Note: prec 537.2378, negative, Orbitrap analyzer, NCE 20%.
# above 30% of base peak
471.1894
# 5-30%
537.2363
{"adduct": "[M-H]-", "formula": "C28H35ClN6O3", "smiles": "COc1c(Nc2ncc(Cl)c(NC3C4C=CC(C4)C3C(N)=O)n2)ccc2c1CCC(N1CCOCC1)CC2"}
